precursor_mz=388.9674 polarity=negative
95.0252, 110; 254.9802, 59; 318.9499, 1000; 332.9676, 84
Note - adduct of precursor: [M-H]-. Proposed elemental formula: C16H8Cl2N4O2S. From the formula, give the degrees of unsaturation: 14. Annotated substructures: benzene ring; thiophene; pyrimidine; aryl chloride. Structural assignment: c1(-c2ccc(O)nn2)nc2cc(-c3ccc(Cl)cc3Cl)sc2c(=O)[nH]1. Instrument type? Bruker timsTOF Pro 2. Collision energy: 60 eV. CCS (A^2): 190.9.
